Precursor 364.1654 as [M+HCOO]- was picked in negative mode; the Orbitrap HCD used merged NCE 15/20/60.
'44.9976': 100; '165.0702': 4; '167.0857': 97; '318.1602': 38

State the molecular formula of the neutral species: C20H21N3O
Structure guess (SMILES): O=C(NCCCn1ccnc1)C(c1ccccc1)c1ccccc1
Known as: N-[3-(1H-imidazol-1-yl)propyl]-2,2-diphenylacetamide
